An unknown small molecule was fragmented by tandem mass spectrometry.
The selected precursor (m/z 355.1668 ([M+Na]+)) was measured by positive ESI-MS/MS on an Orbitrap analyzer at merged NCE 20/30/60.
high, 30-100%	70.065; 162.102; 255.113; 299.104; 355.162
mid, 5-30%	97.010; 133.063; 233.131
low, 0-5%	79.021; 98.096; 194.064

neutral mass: 332.1770
fragments: 299.104 C11H20N2NaO4S+, 133.063 C7H10NaO+, 79.021 C2H7OS+
formula: C15H28N2O4S
smiles: CN(CC1CCN(C(=O)OC(C)(C)C)CC1)S(=O)(=O)C1CC1
name: tert-butyl 4-[(N-methylcyclopropanesulfonamido)methyl]piperidine-1-carboxylate
